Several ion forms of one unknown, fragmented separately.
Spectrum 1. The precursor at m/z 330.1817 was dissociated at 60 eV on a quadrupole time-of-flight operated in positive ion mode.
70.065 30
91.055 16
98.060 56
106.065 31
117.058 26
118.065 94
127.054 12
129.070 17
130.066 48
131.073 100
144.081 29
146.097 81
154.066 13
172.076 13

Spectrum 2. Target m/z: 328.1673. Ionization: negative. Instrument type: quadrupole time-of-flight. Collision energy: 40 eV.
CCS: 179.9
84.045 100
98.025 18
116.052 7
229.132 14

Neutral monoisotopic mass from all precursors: 329.1744 from 330.1817 as [M+H]+, 329.1746 from 328.1673 as [M-H]-.
Q: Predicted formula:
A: C18H23N3O3
Q: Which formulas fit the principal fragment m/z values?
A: from the [M-H]- precursor, 116.052 C8H6N-, 98.025 C4H4NO2-, 84.045 C4H6NO-
Q: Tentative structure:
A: CNC(=O)CC(=O)N1CC(CCN2CCCC2=O)c2ccccc21
Q: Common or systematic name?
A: N-methyl-3-oxo-3-{3-[2-(2-oxopyrrolidin-1-yl)ethyl]-2,3-dihydro-1H-indol-1-yl}propanamide
